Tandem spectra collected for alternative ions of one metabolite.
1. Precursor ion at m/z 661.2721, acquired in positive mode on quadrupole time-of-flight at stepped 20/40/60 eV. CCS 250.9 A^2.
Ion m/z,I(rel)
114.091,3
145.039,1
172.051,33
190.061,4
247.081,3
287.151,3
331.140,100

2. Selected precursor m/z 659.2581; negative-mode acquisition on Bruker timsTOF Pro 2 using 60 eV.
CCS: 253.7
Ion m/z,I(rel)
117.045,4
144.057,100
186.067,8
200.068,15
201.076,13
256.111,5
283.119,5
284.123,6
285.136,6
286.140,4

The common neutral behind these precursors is 330.1324 from 661.2721 as [2M+H]+; 330.1327 from 659.2581 as [2M-H]-.
1. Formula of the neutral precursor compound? C16H18N4O4
2. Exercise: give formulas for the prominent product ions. from the [2M-H]- precursor, 285.136 C15H17N4O2-, 186.067 C10H8N3O-, 144.057 C8H6N3-
3. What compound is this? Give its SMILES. O=C(O)CN(C(=O)c1ccc(-n2cncn2)cc1)C1CCOCC1
